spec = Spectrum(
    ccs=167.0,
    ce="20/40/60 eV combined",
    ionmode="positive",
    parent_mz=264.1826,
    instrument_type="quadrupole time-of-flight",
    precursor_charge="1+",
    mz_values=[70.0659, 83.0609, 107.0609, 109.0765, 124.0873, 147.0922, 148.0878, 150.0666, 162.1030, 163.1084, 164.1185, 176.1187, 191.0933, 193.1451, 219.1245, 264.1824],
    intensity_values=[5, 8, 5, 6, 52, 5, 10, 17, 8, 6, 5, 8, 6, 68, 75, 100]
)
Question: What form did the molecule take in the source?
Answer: [M+H]+
Question: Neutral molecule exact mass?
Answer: 263.1746
Question: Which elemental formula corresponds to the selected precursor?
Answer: C13H22N5O+
Question: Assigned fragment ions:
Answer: 219.1245 C11H15N4O+; 193.1451 C10H17N4+; 124.0873 C6H10N3+
Question: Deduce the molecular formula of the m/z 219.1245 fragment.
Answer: C11H15N4O+
Question: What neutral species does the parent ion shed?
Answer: C2H7N (dimethylamine or ethylamine) to 219.1245
Question: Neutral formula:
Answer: C13H21N5O
Question: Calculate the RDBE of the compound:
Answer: 6
Question: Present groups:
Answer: aniline nitrogen, urea, pyrrolidine, pyrimidine
Question: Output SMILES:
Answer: CCNC(=O)N1CCC(Nc2cc(C)nc(C)n2)C1
